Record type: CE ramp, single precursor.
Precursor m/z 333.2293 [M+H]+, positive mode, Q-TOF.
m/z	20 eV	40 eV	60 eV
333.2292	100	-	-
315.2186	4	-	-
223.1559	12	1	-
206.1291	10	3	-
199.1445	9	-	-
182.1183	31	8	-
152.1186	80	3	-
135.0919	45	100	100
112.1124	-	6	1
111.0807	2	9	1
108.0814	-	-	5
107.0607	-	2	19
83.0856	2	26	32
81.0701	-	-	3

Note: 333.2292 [C18H29N4O2+] is the top peak at low CE, replaced by 135.0919 [C8H11N2+] once the energy is high.
- Assigned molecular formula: C18H28N4O2
- Common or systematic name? 3-(cyclohexylformamido)-N-[(4,5,6,7-tetrahydro-2H-indazol-3-yl)methyl]propanamide
- Structure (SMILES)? C(=O)(NCCC(=O)NCc1[nH]nc2c1CCCC2)C1CCCCC1
